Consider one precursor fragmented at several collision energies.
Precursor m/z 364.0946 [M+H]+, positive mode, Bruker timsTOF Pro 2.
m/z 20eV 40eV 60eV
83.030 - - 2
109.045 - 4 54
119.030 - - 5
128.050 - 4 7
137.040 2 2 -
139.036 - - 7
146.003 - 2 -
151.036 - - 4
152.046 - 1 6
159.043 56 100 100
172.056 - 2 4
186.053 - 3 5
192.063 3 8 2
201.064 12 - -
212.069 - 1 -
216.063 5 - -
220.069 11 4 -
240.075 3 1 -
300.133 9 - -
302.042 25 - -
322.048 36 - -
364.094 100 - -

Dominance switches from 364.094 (C14H17F3N3O3S+) to 159.043 (C8H6F3+) across the collision energy range.
Formula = C14H16F3N3O3S
Smiles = CCCn1c(CO)nnc1S(=O)(=O)Cc1ccccc1C(F)(F)F
